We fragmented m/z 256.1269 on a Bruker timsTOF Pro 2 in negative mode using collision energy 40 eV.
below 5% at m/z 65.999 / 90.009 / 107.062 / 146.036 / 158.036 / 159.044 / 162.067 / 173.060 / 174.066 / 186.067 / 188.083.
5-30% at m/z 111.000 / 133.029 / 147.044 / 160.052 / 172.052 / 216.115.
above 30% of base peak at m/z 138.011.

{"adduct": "[M-H]-", "neutral_mass": "257.1340", "precursor_ion": "C12H16F2N3O-", "formula": "C12H17F2N3O", "name": "1-[3-(difluoromethyl)-1H-pyrazole-4-carbonyl]azocane", "smiles": "O=C(c1c[nH]nc1C(F)F)N1CCCCCCC1"}
